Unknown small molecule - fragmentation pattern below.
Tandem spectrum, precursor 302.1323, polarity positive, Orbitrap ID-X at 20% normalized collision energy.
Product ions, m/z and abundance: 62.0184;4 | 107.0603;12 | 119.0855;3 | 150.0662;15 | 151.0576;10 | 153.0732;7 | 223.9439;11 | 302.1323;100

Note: [M+H]+ assumed; M = 302.1323 - 1.0073 = 301.1250 Da.
At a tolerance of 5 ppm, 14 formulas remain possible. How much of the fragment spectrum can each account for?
C16H19N3OS +0.5 ppm, 83%
C13H20FN3O2S -3.3 ppm, 83%
C13H17F2N3O3 +4.1 ppm, 49%
Parsimony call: C16H19N3OS (+0.5 ppm, RDBE 9) beats C13H20FN3O2S, which covers the fragments equally but needs more heteroatom kinds.
Explained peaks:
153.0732 C9H13S+, loss of C7H7N3O
151.0576 C9H11S+, loss of C7H9N3O
150.0662 C7H8N3O+, loss of C9H12S
107.0603 C6H7N2+, loss of C10H13NOS
Each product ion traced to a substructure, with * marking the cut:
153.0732 *C1(c2cccs2)CCCC1
151.0576 *C1(c2cccs2)CCCC1
150.0662 *C(=O)NCCc1cncnc1
107.0603 *CCc1cncnc1
We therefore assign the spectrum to O=C(NCCc1cncnc1)C1(c2cccs2)CCCC1, a compound of formula C16H19N3OS.
